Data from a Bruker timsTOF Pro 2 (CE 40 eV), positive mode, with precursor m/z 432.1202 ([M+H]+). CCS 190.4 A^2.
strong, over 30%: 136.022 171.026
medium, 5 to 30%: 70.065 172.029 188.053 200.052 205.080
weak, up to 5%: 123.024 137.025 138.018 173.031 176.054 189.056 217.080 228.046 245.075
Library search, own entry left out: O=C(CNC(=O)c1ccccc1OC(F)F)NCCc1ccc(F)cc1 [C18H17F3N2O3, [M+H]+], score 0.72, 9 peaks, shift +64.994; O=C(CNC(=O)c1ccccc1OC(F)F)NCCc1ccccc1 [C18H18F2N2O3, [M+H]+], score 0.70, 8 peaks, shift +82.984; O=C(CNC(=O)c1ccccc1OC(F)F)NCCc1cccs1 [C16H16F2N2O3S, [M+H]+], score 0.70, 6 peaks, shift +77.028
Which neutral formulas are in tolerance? C21H19F6NS (-3.1 ppm), C21H19F2N3O3S (+3.3 ppm), C22H18N5O3P (-4.2 ppm), C14H27Cl2N5O4S (-7.3 ppm); 236 CHNOPSFCl formulas within 10 ppm
Formula: C21H19F2N3O3S
Annotated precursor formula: C21H20F2N3O3S+
MS2 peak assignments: 245.075 C13H13N2OS+, 205.080 C11H13N2S+, 188.053 C11H10NS+, 171.026 C8H5F2O2+, 136.022 C7H6NS+, 123.024 C7H4FO+, 70.065 C4H8N+
Translate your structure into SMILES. O=C(NCC(=O)N1CCCC1c1nc2ccccc2s1)c1ccccc1OC(F)F
